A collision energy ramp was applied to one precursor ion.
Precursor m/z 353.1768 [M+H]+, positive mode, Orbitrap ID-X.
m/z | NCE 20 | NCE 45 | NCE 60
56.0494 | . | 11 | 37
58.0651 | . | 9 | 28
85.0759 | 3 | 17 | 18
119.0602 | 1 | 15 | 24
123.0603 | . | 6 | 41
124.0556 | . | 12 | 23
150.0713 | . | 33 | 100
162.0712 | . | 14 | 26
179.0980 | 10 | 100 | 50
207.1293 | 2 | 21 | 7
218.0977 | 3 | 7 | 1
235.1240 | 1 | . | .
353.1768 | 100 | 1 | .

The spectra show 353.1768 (C20H22FN4O+) as the strongest signal at low energy, with 150.0713 (C9H9FN+) taking its place at high energy.
Question: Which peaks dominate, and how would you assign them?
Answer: 207.1293 C12H16FN2+, 179.0980 C10H12FN2+, 162.0712 C10H9FN+, 150.0713 C9H9FN+, 124.0556 C7H7FN+, 123.0603 C8H8F+, 119.0602 C7H7N2+, 85.0759 C4H9N2+
Question: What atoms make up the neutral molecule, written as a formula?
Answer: C20H21FN4O
Question: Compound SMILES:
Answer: CC(C(=O)N1CCNC(c2cccc(F)c2)C1)n1cnc2ccccc21
